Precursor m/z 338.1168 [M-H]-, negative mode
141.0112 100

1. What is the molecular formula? C17H22ClNO4
2. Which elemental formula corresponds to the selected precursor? C17H21ClNO4-
3. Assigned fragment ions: 141.0112 C7H6ClO-
4. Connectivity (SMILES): Cc1cc(Cl)ccc1OCC(=O)NC1CC(O)C12CCOCC2
5. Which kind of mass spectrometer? Bruker timsTOF Pro 2
6. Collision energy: 40 eV
7. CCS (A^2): 179.9
